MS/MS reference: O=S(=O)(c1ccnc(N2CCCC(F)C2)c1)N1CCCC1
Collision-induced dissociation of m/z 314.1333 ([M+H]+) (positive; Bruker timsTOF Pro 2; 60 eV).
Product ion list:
78.035   10.1 | 79.042   7.4 | 82.066   7.5 | 83.074   20.9 | 104.050   5.6 | 105.045   6.7 | 105.058   5.6 | 106.056   28.7 | 119.061   13.4 | 131.061   26.7 | 132.070   61.8 | 133.077   34.0 | 145.077   6.7 | 147.092   12.9 | 149.071   7.7 | 159.092   26.4 | 160.100   100.0 | 176.119   23.3 | 180.107   19.5 | 202.135   27.0
